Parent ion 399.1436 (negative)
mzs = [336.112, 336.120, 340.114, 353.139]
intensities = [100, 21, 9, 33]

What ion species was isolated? [M+HCOO]-. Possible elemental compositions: C16H23ClN4O3 (-1.3 ppm), C14H27O8P (+2.9 ppm), C7H19ClF4N10 (+9.9 ppm); 69 CHNOPSFCl formulas within 10 ppm. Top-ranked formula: C16H23ClN4O3. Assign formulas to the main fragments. 353.139 C16H22ClN4O3-, 336.112 C16H19ClN3O3-. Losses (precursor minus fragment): CH2O2 (formic acid from the adduct) to 353.139. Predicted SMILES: NC(=O)C1CCOC1CC1CCN(C(=O)Cn2cc(Cl)cn2)CC1. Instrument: Bruker timsTOF Pro 2. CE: 20/40/60 eV combined. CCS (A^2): 195.8.
